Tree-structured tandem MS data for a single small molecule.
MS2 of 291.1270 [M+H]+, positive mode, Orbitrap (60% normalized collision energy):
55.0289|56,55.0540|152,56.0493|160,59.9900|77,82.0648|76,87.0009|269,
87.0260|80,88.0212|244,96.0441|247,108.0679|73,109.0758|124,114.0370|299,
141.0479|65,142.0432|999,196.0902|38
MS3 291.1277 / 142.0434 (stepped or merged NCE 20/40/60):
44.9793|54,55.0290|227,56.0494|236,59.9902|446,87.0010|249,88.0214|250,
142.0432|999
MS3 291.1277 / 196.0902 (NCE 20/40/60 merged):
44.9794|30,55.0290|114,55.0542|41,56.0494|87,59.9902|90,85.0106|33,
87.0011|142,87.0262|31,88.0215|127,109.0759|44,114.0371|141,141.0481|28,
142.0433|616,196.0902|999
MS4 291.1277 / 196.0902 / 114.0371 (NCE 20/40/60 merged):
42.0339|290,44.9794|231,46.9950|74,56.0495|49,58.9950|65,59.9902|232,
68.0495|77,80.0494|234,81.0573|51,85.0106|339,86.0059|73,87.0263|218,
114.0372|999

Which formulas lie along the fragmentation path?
C14H19N4OS+, minus C9H11NO gives C5H8N3S+
C14H19N4OS+, minus C5H5NO gives C9H14N3S+
1. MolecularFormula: C14H18N4OS
2. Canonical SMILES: C1CN(c2nc(CC)ns2)CCC1Oc1ccccn1
